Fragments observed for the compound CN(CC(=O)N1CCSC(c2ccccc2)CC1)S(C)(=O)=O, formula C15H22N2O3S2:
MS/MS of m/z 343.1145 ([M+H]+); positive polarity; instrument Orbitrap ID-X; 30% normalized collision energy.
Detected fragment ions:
Major [30-100%]: 122.027 [C3H8NO2S+] / 117.070 [C9H9+]
Moderate [5-30%]: 239.052 [C7H15N2O3S2+]
Minor [0-5%]: 196.010 / 144.068
